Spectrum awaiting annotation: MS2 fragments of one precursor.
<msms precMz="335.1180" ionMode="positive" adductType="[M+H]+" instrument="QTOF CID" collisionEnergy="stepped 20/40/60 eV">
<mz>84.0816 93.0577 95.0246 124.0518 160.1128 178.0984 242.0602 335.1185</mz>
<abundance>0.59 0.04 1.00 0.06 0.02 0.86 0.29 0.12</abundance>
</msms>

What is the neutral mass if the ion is [M+H]+? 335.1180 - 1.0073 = 334.1107 Da.
formula_candidates=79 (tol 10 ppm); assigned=C15H18N4O3S; error=+2.3 ppm; rdbe=9
Fragment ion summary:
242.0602 C9H12N3O3S+, loss of C6H7N
178.0984 C9H12N3O+, loss of C6H7NO2S
124.0518 C5H6N3O+, loss of C10H13NO2S
95.0246 C4H3N2O+, loss of C11H16N2O2S
93.0577 C6H7N+, loss of C9H12N3O3S
84.0816 C5H10N+, loss of C10H9N3O3S; tetrahydropyridinium (piperidine type)
Spectrum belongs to N-phenyl-1-(1H-pyrazole-3-carbonyl)piperidine-3-sulfonamide (C15H18N4O3S); structure given as O=C(c1cc[nH]n1)N1CCCC(S(=O)(=O)Nc2ccccc2)C1.
